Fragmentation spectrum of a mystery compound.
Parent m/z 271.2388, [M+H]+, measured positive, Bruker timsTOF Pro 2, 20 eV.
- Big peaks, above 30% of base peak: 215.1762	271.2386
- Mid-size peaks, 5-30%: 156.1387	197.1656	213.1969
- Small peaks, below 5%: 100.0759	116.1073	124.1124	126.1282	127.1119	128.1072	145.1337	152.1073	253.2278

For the [M+H]+ case the neutral comes to 271.2388 - 1.0073 = 270.2315 Da.
Of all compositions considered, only C15H30N2O2 agrees within 10 ppm (error +2.9 ppm, RDBE 2).
Product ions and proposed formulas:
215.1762 C11H23N2O2+, loss of C4H8
213.1969 C12H25N2O+, loss of C3H6O
197.1656 C11H21N2O+, loss of C4H10O
156.1387 C9H18NO+, loss of C6H13NO
145.1337 C7H17N2O+, loss of C8H14O
126.1282 C8H16N+, loss of C7H15NO2
116.1073 C6H14NO+, loss of C9H17NO
100.0759 C5H10NO+, loss of C10H21NO
Pieces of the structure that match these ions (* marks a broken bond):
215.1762 *OC(C)(C)C(*)NCC(C)(C)C(=O)NCC
197.1656 *C(NCC(C)(C)C(=O)NCC)C(*)(C)C
156.1387 *CNC1CC(C)(C)OC1(C)C
145.1337 *NCC(C)(C)C(=O)NCC
The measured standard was N-ethyl-2,2-dimethyl-3-[(2,2,5,5-tetramethyloxolan-3-yl)amino]propanamide (C15H30N2O2), SMILES O1C(C)(C)CC(NCC(C)(C)C(=O)NCC)C1(C)C.
